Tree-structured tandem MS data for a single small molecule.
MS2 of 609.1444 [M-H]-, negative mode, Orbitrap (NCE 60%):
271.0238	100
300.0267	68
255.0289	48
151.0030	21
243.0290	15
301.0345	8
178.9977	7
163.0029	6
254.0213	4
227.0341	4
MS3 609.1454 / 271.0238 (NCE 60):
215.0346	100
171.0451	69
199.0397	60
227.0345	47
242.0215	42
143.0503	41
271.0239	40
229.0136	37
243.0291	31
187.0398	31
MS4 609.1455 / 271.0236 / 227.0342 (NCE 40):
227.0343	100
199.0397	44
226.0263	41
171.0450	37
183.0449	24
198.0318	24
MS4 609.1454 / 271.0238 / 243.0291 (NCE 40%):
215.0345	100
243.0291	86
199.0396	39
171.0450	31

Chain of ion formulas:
C27H29O16-, minus C13H22O10 gives C14H7O6-, minus CO2 gives C13H7O4-
C27H29O16-, minus C13H22O10 gives C14H7O6-, minus CO gives C13H7O5-
1. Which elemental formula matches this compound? C27H30O16
2. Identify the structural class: Phenylpropanoids and polyketides > Flavonoids > Flavonoid glycosides
3. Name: RUTIN
4. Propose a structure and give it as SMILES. CC1OC(OCC2OC(Oc3c(-c4ccc(O)c(O)c4)oc4cc(O)cc(O)c4c3=O)C(O)C(O)C2O)C(O)C(O)C1O
